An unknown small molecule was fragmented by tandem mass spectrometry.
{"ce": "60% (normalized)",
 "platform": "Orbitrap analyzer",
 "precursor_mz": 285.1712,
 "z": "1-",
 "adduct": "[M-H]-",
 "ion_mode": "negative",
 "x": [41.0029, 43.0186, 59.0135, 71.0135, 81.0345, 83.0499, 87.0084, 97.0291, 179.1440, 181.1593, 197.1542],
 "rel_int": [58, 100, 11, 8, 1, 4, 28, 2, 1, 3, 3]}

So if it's [M-H]-, the molecule itself is 285.1712 + 1.0073 = 286.1785 Da.
The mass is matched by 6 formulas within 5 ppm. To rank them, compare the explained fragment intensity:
C15H26O5 +1.6 ppm, 100%
C16H22N4O -3.1 ppm, 78%
C11H22F4N4 +1.5 ppm, 1%
C8H24ClFN8 -4.1 ppm, 1%
m/z 87.0084 is explained by C15H26O5 as C3H3O3-; no subformula of C16H22N4O matches it.
Most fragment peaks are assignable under C15H26O5, so it is kept (+1.6 ppm, RDBE 3).
Given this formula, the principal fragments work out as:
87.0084 C3H3O3-, loss of C12H22O2
83.0499 C5H7O-, loss of C10H18O4
71.0135 C3H3O2-, loss of C12H22O3
59.0135 C2H3O2-, loss of C13H22O3; acetate or sugar cross-ring ion
43.0186 C2H3O-, loss of C13H22O4
41.0029 C2HO-, loss of C13H24O4
What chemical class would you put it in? Lipids and lipid-like molecules > Fatty Acyls > Fatty acids and conjugates
Identity: 2-dec-4-enyl-3-hydroxypentanedioic acid, C15H26O5, structure CCCCCC=CCCCC(C(=O)O)C(O)CC(=O)O.
